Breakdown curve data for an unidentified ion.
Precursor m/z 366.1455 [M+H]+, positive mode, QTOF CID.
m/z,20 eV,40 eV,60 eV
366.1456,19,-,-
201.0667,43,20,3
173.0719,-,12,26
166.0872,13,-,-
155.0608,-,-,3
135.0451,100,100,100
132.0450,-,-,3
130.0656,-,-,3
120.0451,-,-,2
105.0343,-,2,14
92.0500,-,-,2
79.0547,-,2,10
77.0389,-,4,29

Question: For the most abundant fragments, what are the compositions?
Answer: 201.0667 C11H9N2O2+, 173.0719 C10H9N2O+, 166.0872 C9H12NO2+, 135.0451 C8H7O2+, 105.0343 C7H5O+, 79.0547 C6H7+, 77.0389 C6H5+
Question: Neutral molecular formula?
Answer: C20H19N3O4
Question: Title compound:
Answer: N-[(1,3-dioxaindan-5-yl)methyl]-N-methyl-3-(4-oxo-3,4-dihydroquinazolin-2-yl)propanamide
Question: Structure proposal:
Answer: CN(Cc1ccc2c(c1)OCO2)C(=O)CCc1nc2ccccc2c(=O)[nH]1
